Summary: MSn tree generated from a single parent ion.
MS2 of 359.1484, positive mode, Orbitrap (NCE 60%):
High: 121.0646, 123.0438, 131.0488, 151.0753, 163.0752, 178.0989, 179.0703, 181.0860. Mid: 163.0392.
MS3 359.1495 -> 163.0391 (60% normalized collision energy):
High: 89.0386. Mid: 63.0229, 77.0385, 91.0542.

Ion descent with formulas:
C20H23O6+ -(C11H16O3)-> C9H7O3+
1. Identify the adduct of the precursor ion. [M+H-H2O]+
2. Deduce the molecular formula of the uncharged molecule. C20H24O7
3. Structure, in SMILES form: COc1cc(C(=O)O)ccc1OC(C)Cc1cc(OC)c(OC)c(OC)c1
